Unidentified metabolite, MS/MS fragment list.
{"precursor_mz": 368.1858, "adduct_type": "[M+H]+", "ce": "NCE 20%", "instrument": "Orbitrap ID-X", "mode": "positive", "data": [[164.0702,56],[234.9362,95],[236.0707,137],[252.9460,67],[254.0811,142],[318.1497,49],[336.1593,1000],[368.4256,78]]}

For [M+H]+ the neutral molecule weighs 368.1858 - 1.0073 = 367.1785.
At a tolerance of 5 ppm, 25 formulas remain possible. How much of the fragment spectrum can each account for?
C13H27FN5O4P +0.1 ppm, 86%
C22H25NO4 +0.5 ppm, 86%
C14H26F5NO4 +0.9 ppm, 83%
Coverage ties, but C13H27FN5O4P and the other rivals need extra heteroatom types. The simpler C22H25NO4 is right (+0.5 ppm; RDBE 11).
Breaking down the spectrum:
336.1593 C21H22NO3+, loss of methanol (CH4O)
318.1497 C21H20NO2+, loss of CH6O2
254.0811 C15H12NO3+, loss of C7H14O
236.0707 C15H10NO2+, loss of C7H16O2
164.0702 C9H10NO2+, loss of C13H16O2
Substructure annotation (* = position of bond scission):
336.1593 *C(=O)c1ccccc1NC(=O)COc1ccc(C2CCCCC2)cc1
254.0811 *C(=O)c1ccccc1NC(=O)COc1ccc(*)cc1
164.0702 *CC(=O)Nc1ccccc1C(*)=O
The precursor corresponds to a C22H25NO4 species with structure COC(=O)c1ccccc1NC(=O)COc1ccc(C2CCCCC2)cc1.
